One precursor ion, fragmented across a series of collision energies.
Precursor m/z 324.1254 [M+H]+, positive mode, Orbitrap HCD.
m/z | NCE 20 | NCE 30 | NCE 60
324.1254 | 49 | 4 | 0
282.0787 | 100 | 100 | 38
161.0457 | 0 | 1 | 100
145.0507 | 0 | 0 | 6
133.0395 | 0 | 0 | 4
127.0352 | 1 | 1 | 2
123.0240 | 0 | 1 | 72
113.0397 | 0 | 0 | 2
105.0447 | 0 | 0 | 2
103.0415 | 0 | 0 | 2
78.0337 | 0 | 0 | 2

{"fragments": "282.0787 C14H9FN5O+", "formula": "C17H14FN5O", "smiles": "CC(C)n1nnc2ccc(-c3noc(-c4ccc(F)cc4)n3)cc21", "name": "6-[5-(4-FLUOROPHENYL)-1,2,4-OXADIAZOL-3-YL]-1-(PROPAN-2-YL)-1H-1,2,3-BENZOTRIAZOLE"}
